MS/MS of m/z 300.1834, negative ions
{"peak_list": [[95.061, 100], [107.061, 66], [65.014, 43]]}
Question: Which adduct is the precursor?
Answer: [M-H]-
Question: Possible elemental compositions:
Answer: C8H25ClFN9 (+0.4 ppm), C16H23N5O (+1.4 ppm), C13H24FN5O2 (-2.4 ppm), C15H28ClN3O (-4.7 ppm); 10 CHNOPSFCl formulas within 10 ppm
Question: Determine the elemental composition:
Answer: C16H23N5O
Question: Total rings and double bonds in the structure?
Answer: 8
Question: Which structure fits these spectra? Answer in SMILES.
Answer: Cc1cc(C)n(CC(C)CNC(=O)c2cc(C3CC3)[nH]n2)n1
Question: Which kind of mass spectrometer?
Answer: Bruker timsTOF Pro 2
Question: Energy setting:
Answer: 60 eV
Question: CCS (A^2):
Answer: 181.3
